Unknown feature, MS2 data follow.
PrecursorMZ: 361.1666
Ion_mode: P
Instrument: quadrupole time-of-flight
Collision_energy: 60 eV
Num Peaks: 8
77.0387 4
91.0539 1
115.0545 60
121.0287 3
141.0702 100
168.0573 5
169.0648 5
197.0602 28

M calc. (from [M+H]+): 361.1666 - 1.0073 = 360.1593 Da
Taking C21H20N4O2 from the 78 candidates at 10 ppm (+1.9 ppm error, RDBE 14).
Here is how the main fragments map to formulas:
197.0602 C13H9O2+, loss of C8H12N4
169.0648 C12H9O+, loss of C9H12N4O
141.0702 C11H9+, loss of C10H12N4O2
121.0287 C7H5O2+, loss of C14H16N4
77.0387 C6H5+, loss of C15H16N4O2; phenyl
Give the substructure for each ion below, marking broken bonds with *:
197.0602 *C(=O)c1ccc(Oc2ccccc2)cc1
169.0648 *c1ccc(Oc2ccccc2)cc1
121.0287 *Oc1ccc(C(*)=O)cc1
77.0387 *c1ccccc1
Solution: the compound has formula C21H20N4O2 and SMILES C1CN(C(=O)c2ccc(Oc3ccccc3)cc2)CCN1c1ncccn1.
